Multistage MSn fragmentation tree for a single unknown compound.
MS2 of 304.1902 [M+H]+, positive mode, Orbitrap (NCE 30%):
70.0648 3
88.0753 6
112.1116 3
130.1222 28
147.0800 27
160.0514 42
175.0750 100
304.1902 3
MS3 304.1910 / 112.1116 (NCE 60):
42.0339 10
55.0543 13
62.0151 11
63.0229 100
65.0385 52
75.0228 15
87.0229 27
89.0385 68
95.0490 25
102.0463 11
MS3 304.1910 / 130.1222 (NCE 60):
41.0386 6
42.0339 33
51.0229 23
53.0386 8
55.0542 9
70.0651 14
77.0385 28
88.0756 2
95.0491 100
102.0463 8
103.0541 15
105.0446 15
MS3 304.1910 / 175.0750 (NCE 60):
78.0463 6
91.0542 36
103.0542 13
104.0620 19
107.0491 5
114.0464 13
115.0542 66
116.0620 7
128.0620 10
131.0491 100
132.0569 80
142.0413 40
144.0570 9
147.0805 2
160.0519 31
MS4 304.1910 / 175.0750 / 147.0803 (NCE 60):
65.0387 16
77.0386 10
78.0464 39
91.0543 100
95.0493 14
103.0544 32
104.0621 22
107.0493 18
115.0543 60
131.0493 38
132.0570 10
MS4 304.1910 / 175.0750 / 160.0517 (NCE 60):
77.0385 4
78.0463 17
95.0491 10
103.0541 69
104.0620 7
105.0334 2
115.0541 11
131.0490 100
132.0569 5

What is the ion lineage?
C18H26NO3+, minus C11H12O3 gives C7H14N+
C18H26NO3+, minus C11H10O2 gives C7H16NO+
C18H26NO3+, minus C7H15NO gives C11H11O2+, minus CO gives C10H11O+
C18H26NO3+, minus C7H15NO gives C11H11O2+, minus CH3 gives C10H8O2+
Formula	C18H25NO3
Smiles	COc1ccc(C2CC2C(=O)N2CCC(C)OC(C)C2)cc1
